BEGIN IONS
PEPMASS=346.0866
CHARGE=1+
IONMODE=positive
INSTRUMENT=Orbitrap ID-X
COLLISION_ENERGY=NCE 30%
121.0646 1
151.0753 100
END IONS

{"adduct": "[M+H]+", "candidate_formulas": "C9H21ClN5O3PS (+0.6 ppm), C11H10F3N7O3 (-1.2 ppm), C16H15N3O4S (+2.9 ppm), C19H12ClN5 (+3.5 ppm); 45 CHNOPSFCl formulas within 5 ppm", "formula": "C16H15N3O4S", "smiles": "COc1ccc(CNc2ncnc3c(C(=O)O)csc23)c(OC)c1"}
